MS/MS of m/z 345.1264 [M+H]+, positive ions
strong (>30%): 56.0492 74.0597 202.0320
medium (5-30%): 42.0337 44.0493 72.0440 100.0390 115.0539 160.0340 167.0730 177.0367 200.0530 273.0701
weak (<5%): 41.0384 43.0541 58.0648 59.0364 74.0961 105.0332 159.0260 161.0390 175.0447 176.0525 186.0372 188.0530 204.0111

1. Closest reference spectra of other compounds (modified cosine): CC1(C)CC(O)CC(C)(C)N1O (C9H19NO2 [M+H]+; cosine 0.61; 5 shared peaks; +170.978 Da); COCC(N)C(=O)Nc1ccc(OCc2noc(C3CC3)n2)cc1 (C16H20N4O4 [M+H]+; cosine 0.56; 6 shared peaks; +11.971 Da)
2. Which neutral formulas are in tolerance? C18H20N2O3S (-1.0 ppm), C12H19F3N2O6 (-1.2 ppm), C14H23ClF2O5 (-3.2 ppm), C20H21ClO3 (+3.5 ppm), C18H23ClF2S (+4.1 ppm); 39 CHNOPSFCl formulas within 5 ppm
3. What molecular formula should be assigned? C18H20N2O3S
4. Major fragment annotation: 202.0320 C11H8NOS+, 74.0597 C3H8NO+, 56.0492 C3H6N+
5. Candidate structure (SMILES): CC(C)OCC1C(=O)N(c2cccc(-c3cccs3)c2)C(=O)N1C
6. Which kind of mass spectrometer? Orbitrap ID-X
7. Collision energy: NCE 60%
